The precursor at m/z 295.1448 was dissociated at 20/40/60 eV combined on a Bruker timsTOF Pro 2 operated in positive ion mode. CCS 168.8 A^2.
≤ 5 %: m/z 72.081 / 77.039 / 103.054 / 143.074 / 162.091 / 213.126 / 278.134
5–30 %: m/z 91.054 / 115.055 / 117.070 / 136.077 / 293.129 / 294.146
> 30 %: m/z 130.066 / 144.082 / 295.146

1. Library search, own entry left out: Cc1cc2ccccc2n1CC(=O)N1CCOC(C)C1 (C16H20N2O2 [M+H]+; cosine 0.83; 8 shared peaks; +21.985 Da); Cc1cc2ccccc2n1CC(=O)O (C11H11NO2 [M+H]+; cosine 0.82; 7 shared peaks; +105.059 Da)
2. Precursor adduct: [M+H-H2O]+
3. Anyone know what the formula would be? C18H20N2O3
4. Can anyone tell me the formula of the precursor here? C18H19N2O2+
5. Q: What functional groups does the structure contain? amide; alcohol; methoxy; aniline nitrogen; benzene ring
6. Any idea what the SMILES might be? COc1cccc(NC(=O)CN2CC(O)Cc3ccccc32)c1
